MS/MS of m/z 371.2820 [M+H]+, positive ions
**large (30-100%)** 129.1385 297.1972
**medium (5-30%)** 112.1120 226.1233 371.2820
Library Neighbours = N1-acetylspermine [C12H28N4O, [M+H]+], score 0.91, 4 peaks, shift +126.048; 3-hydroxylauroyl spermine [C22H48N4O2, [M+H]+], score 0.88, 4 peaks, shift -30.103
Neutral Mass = 370.2733
Formula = C22H34N4O
Name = Naspm
Smiles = c1ccc2c(CC(=O)NCCCNCCCCNCCCN)cccc2c1
Instrument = Orbitrap ID-X
Collision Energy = 20% (normalized)
